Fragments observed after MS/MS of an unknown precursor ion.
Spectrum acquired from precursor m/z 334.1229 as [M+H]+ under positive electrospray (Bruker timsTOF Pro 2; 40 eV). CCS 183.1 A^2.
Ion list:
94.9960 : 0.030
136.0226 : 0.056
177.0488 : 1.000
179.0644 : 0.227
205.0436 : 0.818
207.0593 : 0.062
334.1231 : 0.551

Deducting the [M+H]+ adduct from the precursor gives 334.1229 - 1.0073 = 333.1156 Da.
Of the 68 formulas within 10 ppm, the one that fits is C16H19N3O3S (+2.7 ppm, RDBE 9).
The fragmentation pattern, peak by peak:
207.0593 C10H11N2OS+, loss of C6H9NO2
205.0436 C10H9N2OS+, loss of C6H11NO2
179.0644 C9H11N2S+, loss of C7H9NO3
177.0488 C9H9N2S+, loss of C7H11NO3
These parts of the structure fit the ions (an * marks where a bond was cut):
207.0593 *C(=O)c1sc2nc(C)nc(C)c2c1C
205.0436 *C(=O)c1sc2nc(C)nc(C)c2c1C
179.0644 *c1sc2nc(C)nc(C)c2c1C
177.0488 *c1sc2nc(C)nc(C)c2c1C
ID: Cc1nc(C)c2c(C)c(C(=O)N3CCC(C(=O)O)CC3)sc2n1  FORMULA: C16H19N3O3S
